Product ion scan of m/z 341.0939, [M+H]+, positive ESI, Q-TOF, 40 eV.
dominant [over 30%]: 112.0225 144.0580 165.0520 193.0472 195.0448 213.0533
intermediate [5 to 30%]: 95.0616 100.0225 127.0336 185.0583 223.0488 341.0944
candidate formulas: C16H15F3N2OS (+2.7 ppm), C11H21F4O3PS (-5.6 ppm), C19H14F2N2S (+6.0 ppm), C18H14ClFN4 (-7.3 ppm), C13H16N4O5S (+7.3 ppm); 101 CHNOPSFCl formulas within 10 ppm
formula: C16H15F3N2OS
smiles: Cc1ncsc1CNC(=O)C1CC1c1cccc(C(F)(F)F)c1
